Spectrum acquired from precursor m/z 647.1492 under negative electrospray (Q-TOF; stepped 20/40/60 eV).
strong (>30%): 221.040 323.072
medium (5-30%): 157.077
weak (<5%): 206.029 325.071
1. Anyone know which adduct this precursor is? [2M-H]-
2. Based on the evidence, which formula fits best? C14H16N2O5S
3. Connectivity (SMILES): c1(S(=O)(=O)NCC(C)(O)C(=O)O)cccc2cc(C)cnc12
